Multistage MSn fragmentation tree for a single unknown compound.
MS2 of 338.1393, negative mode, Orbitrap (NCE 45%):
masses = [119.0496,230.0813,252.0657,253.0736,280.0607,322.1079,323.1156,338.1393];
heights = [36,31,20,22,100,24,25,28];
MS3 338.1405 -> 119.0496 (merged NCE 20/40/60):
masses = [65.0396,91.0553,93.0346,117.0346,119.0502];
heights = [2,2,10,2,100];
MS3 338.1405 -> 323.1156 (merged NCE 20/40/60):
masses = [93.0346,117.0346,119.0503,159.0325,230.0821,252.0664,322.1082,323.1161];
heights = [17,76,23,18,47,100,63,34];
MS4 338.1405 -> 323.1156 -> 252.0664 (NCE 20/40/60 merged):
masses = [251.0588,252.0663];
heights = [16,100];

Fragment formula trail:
C20H20NO4- -(C12H13NO3)-> C8H7O-
C20H20NO4- -(CH3)-> C19H17NO4- -(C4H7O)-> C15H10NO3-
Precursor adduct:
[M-H]-
MolecularFormula:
C20H21NO4
What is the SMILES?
CCCC(=O)Nc1ccc2c(c1)C(=O)CC(c1ccc(OC)cc1)O2
